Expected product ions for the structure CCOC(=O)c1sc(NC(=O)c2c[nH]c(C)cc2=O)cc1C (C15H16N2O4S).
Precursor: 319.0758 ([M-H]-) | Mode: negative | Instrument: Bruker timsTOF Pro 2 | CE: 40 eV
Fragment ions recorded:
+++ (over 30%) | 138.002 110.006
++ (5 to 30%) | 82.995 112.022 175.051 110.990
+ (up to 5%) | 184.044 319.074 108.045 247.055
Ion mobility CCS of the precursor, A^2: 189.0
